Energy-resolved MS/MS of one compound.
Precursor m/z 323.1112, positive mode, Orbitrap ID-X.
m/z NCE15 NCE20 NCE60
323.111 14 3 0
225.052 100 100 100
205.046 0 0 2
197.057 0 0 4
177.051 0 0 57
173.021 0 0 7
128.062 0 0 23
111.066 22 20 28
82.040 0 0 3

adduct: [M+H]+
fragments: 225.052 C12H8F3O+; 177.051 C11H7F2+; 111.066 C4H7N4+
formula: C15H13F3N4O
smiles: Cc1nc(NCc2ccc(-c3cccc(C(F)(F)F)c3)o2)n[nH]1
